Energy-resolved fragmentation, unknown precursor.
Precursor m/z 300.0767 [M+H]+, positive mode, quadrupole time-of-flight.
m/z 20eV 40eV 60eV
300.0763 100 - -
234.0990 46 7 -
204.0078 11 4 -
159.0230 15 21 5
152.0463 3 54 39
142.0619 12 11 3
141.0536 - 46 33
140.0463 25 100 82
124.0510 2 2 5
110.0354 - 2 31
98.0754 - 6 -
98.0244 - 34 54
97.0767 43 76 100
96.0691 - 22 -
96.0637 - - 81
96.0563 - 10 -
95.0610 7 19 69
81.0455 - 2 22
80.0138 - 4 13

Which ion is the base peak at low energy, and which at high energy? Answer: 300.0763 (C10H14N5O4S+) and 97.0767 (C5H9N2+), respectively.
1. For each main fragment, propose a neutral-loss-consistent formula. 204.0078 C5H6N3O4S+; 159.0230 C5H7N2O2S+; 142.0619 C5H8N3O2+; 140.0463 C5H6N3O2+; 110.0354 C4H4N3O+; 97.0767 C5H9N2+; 96.0691 C5H8N2+; 95.0610 C5H7N2+
2. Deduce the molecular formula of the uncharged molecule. C10H13N5O4S
3. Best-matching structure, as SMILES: Cc1n[nH]c(C)c1S(=O)(=O)Nc1cc(C(=O)O)n(C)n1
